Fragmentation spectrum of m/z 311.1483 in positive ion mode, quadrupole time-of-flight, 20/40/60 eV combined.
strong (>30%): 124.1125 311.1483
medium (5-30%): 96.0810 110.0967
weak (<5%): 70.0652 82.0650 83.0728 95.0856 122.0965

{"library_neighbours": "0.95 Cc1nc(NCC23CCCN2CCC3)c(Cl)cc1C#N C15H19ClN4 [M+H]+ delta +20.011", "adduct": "[M+H]+", "neutral_mass": "310.1405", "formula": "C15H17F3N4", "smiles": "N#Cc1ccc(C(F)(F)F)nc1NCC12CCCN1CCC2"}
